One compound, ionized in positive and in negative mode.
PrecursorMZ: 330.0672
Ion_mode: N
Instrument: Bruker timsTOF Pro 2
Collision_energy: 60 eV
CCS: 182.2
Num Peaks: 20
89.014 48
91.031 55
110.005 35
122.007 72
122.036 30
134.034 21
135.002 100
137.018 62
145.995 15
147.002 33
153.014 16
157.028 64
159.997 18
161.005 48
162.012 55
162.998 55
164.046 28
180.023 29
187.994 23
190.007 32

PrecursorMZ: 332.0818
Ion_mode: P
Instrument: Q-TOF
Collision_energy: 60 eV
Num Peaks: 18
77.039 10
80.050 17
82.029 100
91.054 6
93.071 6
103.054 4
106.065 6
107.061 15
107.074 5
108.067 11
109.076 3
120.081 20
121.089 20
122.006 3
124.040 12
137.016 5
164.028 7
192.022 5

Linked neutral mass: 331.0745 from 330.0672 as [M-H]-, 331.0745 from 332.0818 as [M+H]+
Q: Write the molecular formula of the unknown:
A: C14H13N5O3S
Q: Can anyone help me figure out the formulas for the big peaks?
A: from the [M+H]+ precursor, 192.022 C8H6N3OS+, 164.028 C7H6N3S+, 124.040 C6H6NO2+, 82.029 C4H4NO+, 80.050 C5H6N+
Q: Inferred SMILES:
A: Cc1noc(C)c1C(=O)Nc1nc(-c2c[nH]c(C(N)=O)c2)cs1
